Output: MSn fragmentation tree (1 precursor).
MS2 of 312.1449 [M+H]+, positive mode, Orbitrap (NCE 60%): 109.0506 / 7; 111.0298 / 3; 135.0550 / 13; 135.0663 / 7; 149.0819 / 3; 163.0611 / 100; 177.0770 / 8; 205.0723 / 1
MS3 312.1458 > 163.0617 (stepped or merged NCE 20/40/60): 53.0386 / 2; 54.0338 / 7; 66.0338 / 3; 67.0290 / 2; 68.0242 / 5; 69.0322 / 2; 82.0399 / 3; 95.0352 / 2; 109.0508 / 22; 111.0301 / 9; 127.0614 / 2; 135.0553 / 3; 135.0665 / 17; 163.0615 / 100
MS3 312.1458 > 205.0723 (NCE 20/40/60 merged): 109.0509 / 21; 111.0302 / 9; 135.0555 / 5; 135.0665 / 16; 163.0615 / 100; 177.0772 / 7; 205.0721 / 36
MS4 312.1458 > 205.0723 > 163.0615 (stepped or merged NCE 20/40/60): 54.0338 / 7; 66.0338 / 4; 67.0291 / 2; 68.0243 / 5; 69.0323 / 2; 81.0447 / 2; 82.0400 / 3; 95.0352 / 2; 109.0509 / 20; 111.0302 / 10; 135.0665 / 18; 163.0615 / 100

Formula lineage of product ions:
C16H18N5O2+ -(C9H11NO)-> C7H7N4O+
C16H18N5O2+ -(C7H9N)-> C9H9N4O2+ -(C2H2O)-> C7H7N4O+
{"formula": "C16H17N5O2", "smiles": "Cc1ccc(NC(=O)CCc2c(C)nc3nc[nH]n3c2=O)cc1"}
